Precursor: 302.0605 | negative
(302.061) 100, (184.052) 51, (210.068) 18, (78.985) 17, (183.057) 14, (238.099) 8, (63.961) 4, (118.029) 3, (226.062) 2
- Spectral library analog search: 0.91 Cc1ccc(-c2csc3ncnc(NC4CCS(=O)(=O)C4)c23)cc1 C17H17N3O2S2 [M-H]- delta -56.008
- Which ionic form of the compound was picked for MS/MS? [M-H]-
- Write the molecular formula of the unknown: C14H13N3O3S
- What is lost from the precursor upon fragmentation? O2S (sulfur dioxide) to 238.099
- Elucidated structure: O=S1(=O)CCC(Nc2ncnc3c2oc2ccccc23)C1
- MS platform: Bruker timsTOF Pro 2
- Which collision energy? 20/40/60 eV combined
- CCS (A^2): 170.5
